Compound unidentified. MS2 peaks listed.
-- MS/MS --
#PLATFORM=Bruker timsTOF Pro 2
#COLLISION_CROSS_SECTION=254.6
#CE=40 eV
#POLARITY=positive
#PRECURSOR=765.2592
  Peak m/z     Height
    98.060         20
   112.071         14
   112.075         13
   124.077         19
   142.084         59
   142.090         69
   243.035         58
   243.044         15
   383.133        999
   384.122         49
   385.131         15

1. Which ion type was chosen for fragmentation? [2M+H]+
2. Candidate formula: C17H17F3N4O3
3. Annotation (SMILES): C1(=O)CCCN1C1CN(C(=O)c2ccc3[nH]c(=O)n(CC(F)(F)F)c3c2)C1
